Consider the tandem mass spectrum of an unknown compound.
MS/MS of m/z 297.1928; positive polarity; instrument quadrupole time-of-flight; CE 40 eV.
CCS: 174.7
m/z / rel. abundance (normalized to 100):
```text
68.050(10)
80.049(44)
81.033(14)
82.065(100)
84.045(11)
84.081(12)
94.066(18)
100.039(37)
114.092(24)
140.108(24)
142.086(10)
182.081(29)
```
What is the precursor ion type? [M+H]+. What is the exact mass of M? 296.1848. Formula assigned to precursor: C14H25N4O3+. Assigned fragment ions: 114.092 C6H12NO+, 100.039 C4H6NO2+, 94.066 C6H8N+, 84.081 C5H10N+, 84.045 C4H6NO+, 82.065 C5H8N+, 81.033 C5H5O+, 80.049 C5H6N+. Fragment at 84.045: C4H6NO+. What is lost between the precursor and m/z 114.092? C8H13N3O2. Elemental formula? C14H24N4O3. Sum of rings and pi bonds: 5. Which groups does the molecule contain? amide; alcohol; methoxy; pyrrolidine. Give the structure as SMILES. COC1CC(CO)N(C(=O)c2cn(CCC(C)C)nn2)C1.
